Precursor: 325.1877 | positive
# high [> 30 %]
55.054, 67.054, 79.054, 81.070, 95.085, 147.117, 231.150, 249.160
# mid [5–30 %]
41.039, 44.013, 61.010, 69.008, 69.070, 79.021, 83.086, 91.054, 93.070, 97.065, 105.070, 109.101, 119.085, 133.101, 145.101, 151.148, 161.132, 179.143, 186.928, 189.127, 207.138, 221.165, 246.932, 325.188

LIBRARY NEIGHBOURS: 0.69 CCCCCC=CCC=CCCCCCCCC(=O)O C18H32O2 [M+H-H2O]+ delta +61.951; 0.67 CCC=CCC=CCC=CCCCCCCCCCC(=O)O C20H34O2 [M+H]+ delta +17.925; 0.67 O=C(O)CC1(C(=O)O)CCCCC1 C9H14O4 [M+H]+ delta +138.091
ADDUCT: [M+H]+
NEUTRAL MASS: 324.1798
CANDIDATE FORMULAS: C12H25FN4O5 (-1.5 ppm), C15H24N4O4 (+2.1 ppm), C13H29FN4S2 (-4.1 ppm); 12 CHNOPSFCl formulas within 5 ppm
FORMULA: C15H24N4O4
PRECURSOR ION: C15H25N4O4+
FRAGMENTS: 249.160 C14H21N2O2+, 95.085 C7H11+, 81.070 C6H9+
SMILES: NC(=O)c1noc(C(CCCC2CCCCC2)CC(=O)NO)n1
INSTRUMENT: Orbitrap ID-X, MSn scans merged into one pseudo-MS2
COLLISION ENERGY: NCE 15/20/40/60 merged
